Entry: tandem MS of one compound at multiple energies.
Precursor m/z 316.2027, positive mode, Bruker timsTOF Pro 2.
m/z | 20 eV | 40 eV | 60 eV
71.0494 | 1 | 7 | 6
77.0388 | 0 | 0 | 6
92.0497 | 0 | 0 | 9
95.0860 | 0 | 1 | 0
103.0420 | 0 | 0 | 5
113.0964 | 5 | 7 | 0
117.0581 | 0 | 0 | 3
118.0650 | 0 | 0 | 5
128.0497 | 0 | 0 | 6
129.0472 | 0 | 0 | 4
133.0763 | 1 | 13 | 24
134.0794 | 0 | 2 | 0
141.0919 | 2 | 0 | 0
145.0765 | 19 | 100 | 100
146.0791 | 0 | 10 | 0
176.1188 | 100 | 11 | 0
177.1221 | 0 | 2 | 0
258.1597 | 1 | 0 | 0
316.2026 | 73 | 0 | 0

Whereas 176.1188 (C10H14N3+) is the most intense fragment under gentle conditions, 145.0765 (C9H9N2+) prevails under harsh ones.
Q: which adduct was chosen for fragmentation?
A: [M+H]+
Q: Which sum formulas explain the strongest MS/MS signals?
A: 176.1188 C10H14N3+; 145.0765 C9H9N2+; 133.0763 C8H9N2+
Q: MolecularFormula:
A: C18H25N3O2
Q: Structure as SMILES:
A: CCC1OCCCC1C(=O)N(C)Cc1nc2ccccc2n1C
